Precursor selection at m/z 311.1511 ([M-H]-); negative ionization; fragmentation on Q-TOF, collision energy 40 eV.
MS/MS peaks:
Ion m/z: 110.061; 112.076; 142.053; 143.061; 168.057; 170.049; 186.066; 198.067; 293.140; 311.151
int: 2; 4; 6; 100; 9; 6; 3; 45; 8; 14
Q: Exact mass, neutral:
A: 312.1586
Q: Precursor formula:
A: C17H19N4O2-
Q: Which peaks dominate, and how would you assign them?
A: 293.140 C17H17N4O-, 198.067 C11H8N3O-, 168.057 C10H6N3-, 143.061 C9H7N2-, 142.053 C9H6N2-
Q: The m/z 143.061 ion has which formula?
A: C9H7N2-
Q: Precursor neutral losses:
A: H2O (water) to 293.140
Q: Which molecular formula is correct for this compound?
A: C17H20N4O2
Q: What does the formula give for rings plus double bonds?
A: 10
Q: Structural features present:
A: amide, benzene ring, imidazole
Q: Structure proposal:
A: C1CCC(CNC(=O)c2c[nH]c(-c3ccccc3)n2)(C(N)=O)C1
Q: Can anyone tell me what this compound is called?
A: N-[(1-carbamoylcyclopentyl)methyl]-2-phenyl-1H-imidazole-4-carboxamide
